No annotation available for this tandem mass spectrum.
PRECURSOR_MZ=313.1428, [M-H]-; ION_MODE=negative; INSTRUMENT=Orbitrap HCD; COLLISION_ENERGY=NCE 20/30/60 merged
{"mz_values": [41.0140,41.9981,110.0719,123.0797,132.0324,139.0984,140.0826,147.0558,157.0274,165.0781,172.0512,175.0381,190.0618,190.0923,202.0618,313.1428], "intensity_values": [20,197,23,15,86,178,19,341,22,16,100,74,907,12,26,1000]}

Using [M-H]-, the arithmetic 313.1428 + 1.0073 gives 314.1501 Da for M.
Entry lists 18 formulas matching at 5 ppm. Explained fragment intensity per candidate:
C12H19FN6O3 -0.6 ppm, 93%
C13H23N4O3P -2.2 ppm, 93%
C15H18N6O2 +3.0 ppm, 99%
Selected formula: C15H18N6O2 (error +3.0 ppm, RDBE 10).
Which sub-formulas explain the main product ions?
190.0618 C9H8N3O2-, loss of C6H9N3
172.0512 C9H6N3O-, loss of C6H11N3O
147.0558 C8H7N2O-, loss of C7H10N4O
139.0984 C6H11N4-, loss of C9H6N2O2
41.9981 CNO-, loss of C14H17N5O; cyanate
Candidate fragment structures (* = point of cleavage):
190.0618 *NC(=O)c1ccc2[nH]c(=O)n(C)c2c1
147.0558 *c1ccc2[nH]c(=O)n(C)c2c1
139.0984 *NCc1nc(C(C)C)n[nH]1
All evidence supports C15H18N6O2 with the connectivity CC(C)c1n[nH]c(CNC(=O)c2ccc3[nH]c(=O)n(C)c3c2)n1.
